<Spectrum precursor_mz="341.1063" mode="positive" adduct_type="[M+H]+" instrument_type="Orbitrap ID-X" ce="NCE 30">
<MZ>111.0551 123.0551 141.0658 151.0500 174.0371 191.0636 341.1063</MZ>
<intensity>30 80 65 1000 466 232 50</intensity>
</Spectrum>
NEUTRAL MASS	340.0994
PRECURSOR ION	C17H17N4O2S+
FORMULA	C17H16N4O2S
RDBE	12
SMILES	Cc1cc(=O)n(CC(=O)NCc2cccnc2-c2cccs2)cn1
